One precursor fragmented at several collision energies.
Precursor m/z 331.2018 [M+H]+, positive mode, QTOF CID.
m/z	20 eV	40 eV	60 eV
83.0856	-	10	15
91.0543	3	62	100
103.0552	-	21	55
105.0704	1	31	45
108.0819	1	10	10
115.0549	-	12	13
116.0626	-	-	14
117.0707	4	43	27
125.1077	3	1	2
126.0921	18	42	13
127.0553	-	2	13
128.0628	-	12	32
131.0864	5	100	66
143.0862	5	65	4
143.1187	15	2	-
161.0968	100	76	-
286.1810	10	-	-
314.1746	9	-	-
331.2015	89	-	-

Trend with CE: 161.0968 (C11H13O+) dominant early, 91.0543 (C7H7+) dominant late.
So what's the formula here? C19H26N2O3
Structure, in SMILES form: NC(=O)C1CCC(NC(=O)C2(c3ccccc3)CCOCC2)CC1
